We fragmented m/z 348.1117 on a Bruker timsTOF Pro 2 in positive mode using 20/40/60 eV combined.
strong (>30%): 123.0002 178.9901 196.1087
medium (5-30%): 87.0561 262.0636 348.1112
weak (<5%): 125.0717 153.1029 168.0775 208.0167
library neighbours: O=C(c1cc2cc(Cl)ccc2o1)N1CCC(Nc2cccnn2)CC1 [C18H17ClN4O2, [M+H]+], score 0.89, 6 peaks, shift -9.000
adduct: [M+H]+
neutral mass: 347.1037
formula: C17H18ClN3O3
fragments: 196.1087 C9H14N3O2+; 178.9901 C9H4ClO2+; 123.0002 C7H4Cl+
groups: amide, urea, benzene ring, piperidine, furan, aryl chloride
smiles: O=C(c1oc2ccccc2c1Cl)N1CCC(N2CCNC2=O)CC1
